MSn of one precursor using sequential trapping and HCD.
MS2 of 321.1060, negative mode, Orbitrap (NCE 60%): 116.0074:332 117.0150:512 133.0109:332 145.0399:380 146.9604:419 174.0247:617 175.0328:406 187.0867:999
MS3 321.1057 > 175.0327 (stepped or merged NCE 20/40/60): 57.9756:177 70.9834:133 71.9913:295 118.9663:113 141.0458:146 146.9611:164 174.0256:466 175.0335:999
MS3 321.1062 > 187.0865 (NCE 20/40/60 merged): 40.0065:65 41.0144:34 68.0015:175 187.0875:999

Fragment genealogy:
C19H17N2OS- -(C10H10O)-> C9H7N2S-
{"adduct": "[M-H]-", "formula": "C19H18N2OS", "smiles": "CCC(C(=O)Nc1nc(-c2ccccc2)cs1)c1ccccc1", "name": "2-phenyl-N-(4-phenyl-1,3-thiazol-2-yl)butanamide"}
